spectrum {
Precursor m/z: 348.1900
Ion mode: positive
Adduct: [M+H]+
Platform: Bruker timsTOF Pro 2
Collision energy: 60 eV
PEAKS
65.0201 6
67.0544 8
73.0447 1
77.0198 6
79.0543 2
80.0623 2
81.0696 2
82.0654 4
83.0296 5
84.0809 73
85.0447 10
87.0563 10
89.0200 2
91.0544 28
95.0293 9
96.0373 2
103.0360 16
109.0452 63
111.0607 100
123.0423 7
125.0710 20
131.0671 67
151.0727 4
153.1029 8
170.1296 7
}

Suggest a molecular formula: C16H24F3N3O2. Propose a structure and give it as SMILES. O=C(C1CCCCC1C(F)(F)F)N1CCC(N2CCNC2=O)CC1.
